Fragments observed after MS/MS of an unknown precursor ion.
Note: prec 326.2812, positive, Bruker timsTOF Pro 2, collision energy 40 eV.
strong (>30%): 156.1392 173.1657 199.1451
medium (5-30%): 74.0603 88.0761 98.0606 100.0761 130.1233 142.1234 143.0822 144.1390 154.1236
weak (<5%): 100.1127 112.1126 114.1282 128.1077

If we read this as [M+H]+, the neutral should be 326.2812 - 1.0073 = 325.2739 Da.
My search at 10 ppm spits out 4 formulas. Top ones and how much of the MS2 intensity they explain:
C18H35N3O2 +3.1 ppm, 100%
C11H32FN9O +7.8 ppm, 30%
C13H33F2N7 -8.1 ppm, 2%
C23H35N -9.3 ppm, 3%
Note: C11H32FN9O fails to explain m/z 143.0822, but C18H35N3O2 accounts for it as C6H11N2O2+.
The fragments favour C18H35N3O2 (+3.1 ppm; RDBE 3).
Taking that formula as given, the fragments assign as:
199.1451 C10H19N2O2+, loss of C8H17N
173.1657 C9H21N2O+, loss of C9H15NO
156.1392 C9H18NO+, loss of C9H18N2O
154.1236 C9H16NO+, loss of C9H20N2O
144.1390 C8H18NO+, loss of C10H18N2O
143.0822 C6H11N2O2+, loss of C12H25N
130.1233 C7H16NO+, loss of C11H20N2O
100.0761 C5H10NO+, loss of C13H26N2O; methylene-morpholinium
98.0606 C5H8NO+, loss of C13H28N2O
Q: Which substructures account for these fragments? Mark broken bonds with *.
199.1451 *C(=O)NCC1CN(CC(C)C)CCO1
173.1657 *NCC1CN(CC(C)C)CCO1
156.1392 *CC1CN(CC(C)C)CCO1
154.1236 *C(=O)NCCC1CCCCC1
Identified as CC(C)CN1CCOC(CNC(=O)NCCC2CCCCC2)C1 (molecular formula C18H35N3O2).
